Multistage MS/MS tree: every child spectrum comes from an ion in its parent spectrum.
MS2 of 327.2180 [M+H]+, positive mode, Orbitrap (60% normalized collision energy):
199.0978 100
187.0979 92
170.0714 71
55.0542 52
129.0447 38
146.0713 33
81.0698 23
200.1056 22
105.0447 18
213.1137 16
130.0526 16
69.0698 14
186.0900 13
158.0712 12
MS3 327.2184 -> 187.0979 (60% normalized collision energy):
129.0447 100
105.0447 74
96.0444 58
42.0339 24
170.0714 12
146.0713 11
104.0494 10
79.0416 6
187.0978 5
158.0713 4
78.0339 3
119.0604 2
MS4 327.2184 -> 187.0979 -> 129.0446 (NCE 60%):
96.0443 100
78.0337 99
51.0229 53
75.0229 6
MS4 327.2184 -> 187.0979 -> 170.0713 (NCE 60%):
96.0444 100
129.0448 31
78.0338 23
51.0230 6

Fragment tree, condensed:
C19H27N4O+ -(C9H16O)-> C10H11N4+ -(C2H6N2)-> C8H5N2+
C19H27N4O+ -(C9H16O)-> C10H11N4+ -(H3N)-> C10H8N3+
{"formula": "C19H26N4O", "smiles": "Cc1nc(NCCC2CC(C)OC(C)C2)cc(-c2ccccn2)n1"}
